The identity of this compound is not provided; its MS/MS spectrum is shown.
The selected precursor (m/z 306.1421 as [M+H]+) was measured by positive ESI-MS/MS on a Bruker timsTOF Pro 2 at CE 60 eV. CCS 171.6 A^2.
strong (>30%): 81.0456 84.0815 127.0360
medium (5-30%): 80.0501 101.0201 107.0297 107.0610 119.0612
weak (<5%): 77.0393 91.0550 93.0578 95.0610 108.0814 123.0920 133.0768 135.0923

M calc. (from [M+H]+): 306.1421 - 1.0073 = 305.1348 Da
Mass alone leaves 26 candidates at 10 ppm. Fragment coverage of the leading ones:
C13H18F3N3O2 -0.9 ppm, 100%
C14H22F2NO2P -2.6 ppm, 100%
C16H17F2N3O +2.8 ppm, 100%
C9H14F3N9 +7.9 ppm, 100%
C13H21F2N3OS -8.2 ppm, 100%
Explained-intensity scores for C16H17F2N3O and C9H14F3N9 are indistinguishable; the molecular formula is C16H17F2N3O (+2.8 ppm, RDBE 9).
Assigned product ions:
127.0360 C7H5F2+, loss of C9H13N3O
93.0578 C6H7N+, loss of C10H11F2N2O
84.0815 C5H10N+, loss of C11H8F2N2O; tetrahydropyridinium (piperidine type)
Hence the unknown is O=C(Cc1ccc(F)c(F)c1)N1CCCCC1c1cn[nH]c1, corresponding to C16H17F2N3O.
